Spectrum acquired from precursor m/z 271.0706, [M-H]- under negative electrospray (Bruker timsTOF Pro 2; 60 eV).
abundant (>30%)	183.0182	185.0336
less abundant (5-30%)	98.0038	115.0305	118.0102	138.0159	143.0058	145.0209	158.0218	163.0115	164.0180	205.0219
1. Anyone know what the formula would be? C12H11F3N2O2
2. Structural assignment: CCOCC(=O)Nc1ccc(C#N)c(C(F)(F)F)c1
